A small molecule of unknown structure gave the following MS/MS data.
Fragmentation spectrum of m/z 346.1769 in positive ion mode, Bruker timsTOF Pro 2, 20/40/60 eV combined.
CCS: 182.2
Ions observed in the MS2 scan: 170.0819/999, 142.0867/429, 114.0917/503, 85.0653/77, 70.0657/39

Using [M+H]+, the arithmetic 346.1769 - 1.0073 gives 345.1696 Da for M.
Mass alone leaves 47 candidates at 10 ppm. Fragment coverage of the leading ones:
C11H23N9O2S +0.2 ppm, 100%
C15H24FN3O5 -1.1 ppm, 100%
C18H23N3O4 +2.2 ppm, 100%
C16H28NO5P -2.6 ppm, 100%
C17H28ClNO4 -3.1 ppm, 100%
Coverage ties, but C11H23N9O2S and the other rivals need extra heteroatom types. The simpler C18H23N3O4 is right (+2.2 ppm; RDBE 9).
With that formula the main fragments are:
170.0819 C8H12NO3+, loss of C10H12N2O
142.0867 C7H12NO2+, loss of C11H12N2O2
114.0917 C6H12NO+, loss of C12H12N2O3
85.0653 C5H9O+, loss of C13H15N3O3
70.0657 C4H8N+, loss of C14H16N2O4
Fragment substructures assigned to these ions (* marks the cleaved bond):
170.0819 *C(=O)CN1CCCCC(O)C1=O
142.0867 *CN1CCCCC(O)C1=O
85.0653 *CCCCC(*)O
Candidate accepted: O=C(CN1CCCCC(O)C1=O)NCCN1C(=O)Cc2ccccc21, C18H23N3O4.
